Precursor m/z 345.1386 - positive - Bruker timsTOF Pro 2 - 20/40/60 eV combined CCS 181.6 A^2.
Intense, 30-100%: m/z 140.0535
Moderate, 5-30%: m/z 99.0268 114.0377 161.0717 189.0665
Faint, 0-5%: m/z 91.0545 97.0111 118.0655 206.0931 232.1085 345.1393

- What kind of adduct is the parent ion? [M+H]+
- Formula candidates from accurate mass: C17H20N4O2S (+1.8 ppm), C13H28O6S2 (-4.1 ppm), C12H20F4N4OS (+5.6 ppm), C11H25ClN4O4S (+8.2 ppm), C10H25N4O5PS (+8.7 ppm); 72 CHNOPSFCl formulas within 10 ppm
- Empirical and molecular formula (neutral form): C17H20N4O2S
- Which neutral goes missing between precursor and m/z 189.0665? C7H12N2S
- Propose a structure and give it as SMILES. Cc1nc(C)c(C(C)NC(=O)c2cccc(N3CCNC3=O)c2)s1
